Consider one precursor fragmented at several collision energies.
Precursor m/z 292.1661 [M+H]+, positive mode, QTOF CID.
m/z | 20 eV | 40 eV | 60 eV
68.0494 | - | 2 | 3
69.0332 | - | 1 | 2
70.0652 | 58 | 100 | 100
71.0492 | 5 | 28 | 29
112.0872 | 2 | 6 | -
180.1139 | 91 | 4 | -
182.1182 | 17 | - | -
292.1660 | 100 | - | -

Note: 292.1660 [C15H22N3O3+] is the top peak at low CE, replaced by 70.0652 [C4H8N+] once the energy is high.
FRAGMENTS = 182.1182 C10H16NO2+; 180.1139 C9H14N3O+; 71.0492 C4H7O+; 70.0652 C4H8N+
FORMULA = C15H21N3O3
SMILES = O=C(CC1CCCO1)N1CCCC1c1noc(C2CC2)n1
